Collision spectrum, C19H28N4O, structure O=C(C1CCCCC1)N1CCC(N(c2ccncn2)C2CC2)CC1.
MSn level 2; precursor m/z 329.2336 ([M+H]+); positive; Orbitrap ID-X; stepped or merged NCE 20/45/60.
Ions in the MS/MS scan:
high, over 30%: 329.2334 [C19H29N4O+],84.0806 [C5H10N+],83.0855 [C6H11+]
mid, 5 to 30%: 136.0870 [C7H10N3+],55.0542 [C4H7+],109.0762,56.0494 [C3H6N+]
low, up to 5%: 219.1606 [C12H19N4+],111.0803 [C7H11O+],194.1541 [C12H20NO+],82.0650 [C5H8N+]
